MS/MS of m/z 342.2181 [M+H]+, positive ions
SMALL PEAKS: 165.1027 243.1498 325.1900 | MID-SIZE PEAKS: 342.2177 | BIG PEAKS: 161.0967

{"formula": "C20H27N3O2", "fragments": "161.0967 C11H13O+", "rdbe": "9", "smiles": "Cn1cc(C2OCCCC2NCc2cccc3c2OC(C)(C)C3)cn1", "name": "(2R,3S)-N-[(2,2-dimethyl-2,3-dihydro-1-benzofuran-7-yl)methyl]-2-(1-methyl-1H-pyrazol-4-yl)oxan-3-amine", "instrument": "Bruker timsTOF Pro 2", "collision_energy": "20 eV", "ccs": "182.7"}
